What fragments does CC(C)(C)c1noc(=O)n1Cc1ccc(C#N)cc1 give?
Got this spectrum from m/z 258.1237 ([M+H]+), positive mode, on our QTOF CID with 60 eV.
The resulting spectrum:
mz 63.0227 abund 37, mz 65.0361 abund 39, mz 89.0382 abund 999 C7H5+, mz 90.0334 abund 53, mz 116.0500 abund 442 C8H6N+
